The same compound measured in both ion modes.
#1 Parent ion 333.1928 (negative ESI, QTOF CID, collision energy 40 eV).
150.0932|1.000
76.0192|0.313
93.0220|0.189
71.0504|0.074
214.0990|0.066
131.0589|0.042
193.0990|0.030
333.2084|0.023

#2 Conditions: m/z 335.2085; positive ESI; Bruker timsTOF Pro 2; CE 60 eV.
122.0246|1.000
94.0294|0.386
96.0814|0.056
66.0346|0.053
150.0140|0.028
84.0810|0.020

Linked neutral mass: 334.2001 from 333.1928 as [M-H]-; 334.2012 from 335.2085 as [M+H]+
Question: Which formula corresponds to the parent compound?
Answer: C17H26N4O3
Question: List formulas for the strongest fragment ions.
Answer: from the [M-H]- precursor, 214.0990 C12H12N3O-, 150.0932 C9H12NO-, 76.0192 C5H2N-, 71.0504 C4H7O-
Question: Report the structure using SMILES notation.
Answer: CC(C)COc1ccc(C(=O)NC2CCN(CC(N)=O)CC2)cn1
Question: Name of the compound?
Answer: N-[1-(carbamoylmethyl)piperidin-4-yl]-6-(2-methylpropoxy)pyridine-3-carboxamide
